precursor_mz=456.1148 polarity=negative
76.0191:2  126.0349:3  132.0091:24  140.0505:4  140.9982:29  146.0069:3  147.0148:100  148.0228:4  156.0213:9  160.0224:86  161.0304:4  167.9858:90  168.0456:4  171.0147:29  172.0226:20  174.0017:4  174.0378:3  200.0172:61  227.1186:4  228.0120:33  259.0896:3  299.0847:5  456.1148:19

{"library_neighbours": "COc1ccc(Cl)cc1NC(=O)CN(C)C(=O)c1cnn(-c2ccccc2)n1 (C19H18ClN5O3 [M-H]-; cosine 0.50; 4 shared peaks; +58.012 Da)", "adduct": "[M-H]-", "neutral_mass": "457.1227", "formula": "C23H24ClN3O3S", "fragments": "167.9858 C7H3ClNO2-, 160.0224 C9H6NS-, 147.0148 C8H5NS-", "smiles": "COc1ccc(Cl)cc1NC(=O)CSc1cn(CC(=O)N2CCCC2)c2ccccc12", "instrument": "Orbitrap ID-X, MSn scans merged into one pseudo-MS2", "collision_energy": "merged NCE 20/40/45/60"}
